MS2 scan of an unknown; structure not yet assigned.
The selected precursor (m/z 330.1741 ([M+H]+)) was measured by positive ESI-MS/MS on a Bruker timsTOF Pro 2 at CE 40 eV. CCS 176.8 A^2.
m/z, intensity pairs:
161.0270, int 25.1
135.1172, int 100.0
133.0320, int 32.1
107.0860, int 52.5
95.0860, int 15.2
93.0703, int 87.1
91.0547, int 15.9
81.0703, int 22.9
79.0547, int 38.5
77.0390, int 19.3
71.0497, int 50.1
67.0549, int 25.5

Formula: C16H27NO4S
Smiles: CS(=O)(=O)C1(C(=O)NCC2CCC3(CCCCC3)O2)CCC1
Name: 1-methanesulfonyl-N-({1-oxaspiro[4.5]decan-2-yl}methyl)cyclobutane-1-carboxamide
